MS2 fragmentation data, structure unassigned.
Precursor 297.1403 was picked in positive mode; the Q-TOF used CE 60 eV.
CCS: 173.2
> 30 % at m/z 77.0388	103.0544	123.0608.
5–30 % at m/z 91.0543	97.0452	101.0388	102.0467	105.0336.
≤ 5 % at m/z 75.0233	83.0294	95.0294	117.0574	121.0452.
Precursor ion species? [M+H]+. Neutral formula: C18H17FN2O. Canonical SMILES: Cc1cc(CNCc2ncc(-c3ccccc3)o2)ccc1F.
